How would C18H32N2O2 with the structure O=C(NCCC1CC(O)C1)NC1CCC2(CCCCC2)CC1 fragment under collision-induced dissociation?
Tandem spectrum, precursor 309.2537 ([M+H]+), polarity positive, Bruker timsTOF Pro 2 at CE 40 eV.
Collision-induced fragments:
BIG PEAKS, above 30% of base peak:
81.0698 [C6H9+],95.0860 [C7H11+],98.0968 [C6H12N+],116.1075 [C6H14NO+]
MID-SIZE PEAKS, 5-30%:
67.0542 [C5H7+],73.0397 [C2H5N2O+],77.0381 [C6H5+],79.0544 [C6H7+],83.0857 [C6H11+],109.1016 [C8H13+]
CCS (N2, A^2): 187.1
